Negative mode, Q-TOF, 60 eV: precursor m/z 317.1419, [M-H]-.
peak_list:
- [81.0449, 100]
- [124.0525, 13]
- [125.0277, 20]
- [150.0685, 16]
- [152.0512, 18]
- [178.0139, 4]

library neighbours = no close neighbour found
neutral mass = 318.1492
formula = C16H19FN4O2
rdbe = 9
groups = amide; methoxy; aniline nitrogen; benzene ring; piperazine; imidazole; aryl fluoride
smiles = C(=O)(c1c[nH]c(C)n1)N1CCN(c2ccc(F)cc2OC)CC1
